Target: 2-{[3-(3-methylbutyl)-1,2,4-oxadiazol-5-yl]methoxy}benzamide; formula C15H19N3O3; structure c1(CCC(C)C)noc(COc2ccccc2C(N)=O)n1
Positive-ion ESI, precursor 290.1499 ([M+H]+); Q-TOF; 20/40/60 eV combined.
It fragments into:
           peak_mz Relative intensity              label
           102.034                 23             C7H4N+
           121.029                100            C7H5O2+
           125.108                 49           C7H13N2+
           132.045                 81            C8H6NO+
           150.056                 24           C8H8NO2+
           160.040                 31           C9H6NO2+
           178.050                 75
           273.124                 38        C15H17N2O3+
